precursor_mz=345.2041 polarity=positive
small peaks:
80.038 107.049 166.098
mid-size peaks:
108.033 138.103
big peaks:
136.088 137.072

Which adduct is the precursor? [M+H]+
What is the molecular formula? C17H24N6O2
Key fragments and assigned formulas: 166.098 C8H12N3O+; 138.103 C7H12N3+; 137.072 C7H9N2O+; 136.088 C7H10N3+; 80.038 C4H4N2+
Any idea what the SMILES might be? CCCc1cc(C(=O)N2CCOC(c3ccnc(N(C)C)n3)C2)[nH]n1
Instrument: Bruker timsTOF Pro 2
Energy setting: 60 eV
CCS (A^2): 182.3
